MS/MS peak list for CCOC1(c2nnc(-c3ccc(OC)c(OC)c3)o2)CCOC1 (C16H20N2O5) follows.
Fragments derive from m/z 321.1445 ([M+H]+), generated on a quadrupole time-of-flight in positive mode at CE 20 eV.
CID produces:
mz,intensity,formula
321.1450,100,C16H21N2O5+
205.0616,48,C10H9N2O3+
115.0758,41,C6H11O2+
163.0636,36,
275.1036,22,C14H15N2O4+
207.0772,22,C10H11N2O3+
87.0440,13,C4H7O2+
247.1079,4,C13H15N2O3+
71.0493,4,C4H7O+
